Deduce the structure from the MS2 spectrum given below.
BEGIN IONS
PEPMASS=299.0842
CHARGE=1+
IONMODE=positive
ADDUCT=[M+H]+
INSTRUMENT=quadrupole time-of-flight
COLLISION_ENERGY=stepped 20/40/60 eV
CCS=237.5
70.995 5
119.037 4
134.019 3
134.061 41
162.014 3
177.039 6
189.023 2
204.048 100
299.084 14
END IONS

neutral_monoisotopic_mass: 298.0776
Which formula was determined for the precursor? C16H15N2O2S+
Formula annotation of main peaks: 204.048 C11H10NOS+
What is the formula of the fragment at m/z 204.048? C11H10NOS+
Precursor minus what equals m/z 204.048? C5H5NO
Which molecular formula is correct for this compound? C16H14N2O2S
Hydrogen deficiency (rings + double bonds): 11
What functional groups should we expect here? methoxy, benzene ring, pyridine, thiazole
Annotated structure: COc1ccc(-c2nc(COc3ccccn3)cs2)cc1
Known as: 2-{[2-(4-methoxyphenyl)-1,3-thiazol-4-yl]methoxy}pyridine
